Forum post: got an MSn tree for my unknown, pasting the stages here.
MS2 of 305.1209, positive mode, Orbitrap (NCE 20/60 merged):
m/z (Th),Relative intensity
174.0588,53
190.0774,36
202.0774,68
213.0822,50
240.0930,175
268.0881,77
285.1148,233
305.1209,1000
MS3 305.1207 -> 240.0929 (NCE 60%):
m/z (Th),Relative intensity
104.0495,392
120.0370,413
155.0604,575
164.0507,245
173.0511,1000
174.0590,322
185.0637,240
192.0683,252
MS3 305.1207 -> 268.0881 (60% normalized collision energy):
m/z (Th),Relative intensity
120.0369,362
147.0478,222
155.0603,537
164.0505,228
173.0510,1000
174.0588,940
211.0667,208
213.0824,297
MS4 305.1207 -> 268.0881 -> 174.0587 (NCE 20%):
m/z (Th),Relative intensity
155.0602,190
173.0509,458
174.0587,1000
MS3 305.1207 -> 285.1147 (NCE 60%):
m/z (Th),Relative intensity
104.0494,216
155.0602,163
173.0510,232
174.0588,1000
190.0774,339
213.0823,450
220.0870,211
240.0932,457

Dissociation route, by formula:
C15H15F2N4O+ -(CH4FNO)-> C14H11FN3+
C15H15F2N4O+ -(FH4N)-> C15H11FN3O+ -(C5H4NO)-> C10H7FN2+
C15H15F2N4O+ -(FH)-> C15H14FN4O+
What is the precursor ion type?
[M+H]+
Which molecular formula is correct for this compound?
C15H14F2N4O
Please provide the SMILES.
NC(=O)C1(F)CCN(c2ncnc(-c3ccccc3)c2F)C1
